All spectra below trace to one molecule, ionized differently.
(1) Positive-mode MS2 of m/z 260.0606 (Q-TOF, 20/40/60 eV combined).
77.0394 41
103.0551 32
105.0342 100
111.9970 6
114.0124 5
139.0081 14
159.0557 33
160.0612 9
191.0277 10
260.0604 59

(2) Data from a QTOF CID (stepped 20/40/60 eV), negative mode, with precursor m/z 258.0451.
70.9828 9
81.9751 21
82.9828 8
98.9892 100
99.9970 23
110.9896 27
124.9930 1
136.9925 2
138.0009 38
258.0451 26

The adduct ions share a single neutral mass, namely 259.0533 from 260.0606 as [M+H]+, 259.0524 from 258.0451 as [M-H]-.
{"formula": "C11H9N5OS", "fragments": "from the [M-H]- precursor, 99.9970 C2H2N3S-", "smiles": "c1ccc(-c2nnc(CSc3nnc[nH]3)o2)cc1"}
